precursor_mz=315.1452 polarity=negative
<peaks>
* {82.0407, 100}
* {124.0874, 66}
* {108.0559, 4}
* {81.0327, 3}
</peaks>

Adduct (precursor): [M-H]-
Computed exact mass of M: 316.1535
Neutral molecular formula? C16H20N4O3
Fragment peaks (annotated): 124.0874 C6H10N3-, 108.0559 C5H6N3-, 82.0407 C3H4N3-
Assign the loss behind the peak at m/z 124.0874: C10H9NO3
Sum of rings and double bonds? 9
Write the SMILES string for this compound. CC(C)n1ncnc1CN1CCOc2ccccc2C1C(=O)O
Instrument: Bruker timsTOF Pro 2
Collision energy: stepped 20/40/60 eV
Collision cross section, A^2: 249.5
